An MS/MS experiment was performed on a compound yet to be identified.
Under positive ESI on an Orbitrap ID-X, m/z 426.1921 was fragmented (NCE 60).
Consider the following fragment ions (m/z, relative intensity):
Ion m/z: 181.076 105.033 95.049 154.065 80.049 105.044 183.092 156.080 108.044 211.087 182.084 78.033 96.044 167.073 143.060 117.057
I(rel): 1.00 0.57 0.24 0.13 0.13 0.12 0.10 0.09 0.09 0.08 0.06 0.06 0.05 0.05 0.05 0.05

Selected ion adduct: [M+H]+. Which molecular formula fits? C25H23N5O2. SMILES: c1cccc(C(=O)C2CCN(C(=O)c3nnn(-c4ccccc4)c3-n3cccc3)CC2)c1.
